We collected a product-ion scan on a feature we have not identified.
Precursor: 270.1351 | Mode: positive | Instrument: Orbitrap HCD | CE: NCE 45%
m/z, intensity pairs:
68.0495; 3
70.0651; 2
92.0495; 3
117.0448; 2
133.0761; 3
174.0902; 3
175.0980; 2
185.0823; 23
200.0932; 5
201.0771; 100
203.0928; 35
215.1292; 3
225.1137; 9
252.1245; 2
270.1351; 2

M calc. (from [M+H]+): 270.1351 - 1.0073 = 269.1278 Da
Mass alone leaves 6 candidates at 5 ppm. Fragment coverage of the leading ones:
C6H17ClFN9 -0.5 ppm, 75%
C14H15N5O +0.6 ppm, 100%
C10H20FNO6 +1.3 ppm, 73%
C11H24FNOS2 -1.9 ppm, 19%
C14H23NS2 +2.3 ppm, 73%
Flag: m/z 225.1137 has no C6H17ClFN9-derived formula; C14H15N5O gives C13H13N4+.
Fragment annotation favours C14H15N5O, with a +0.6 ppm error and RDBE of 10.
My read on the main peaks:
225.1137 C13H13N4+, loss of formamide (or NH3 + CO) (CH3NO)
203.0928 C10H11N4O+, loss of C4H5N
201.0771 C10H9N4O+, loss of C4H7N
185.0823 C10H9N4+, loss of C4H7NO
Correct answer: Cc1nc(NC(=O)C(C)(C)C#N)nn1-c1ccccc1 with formula C14H15N5O
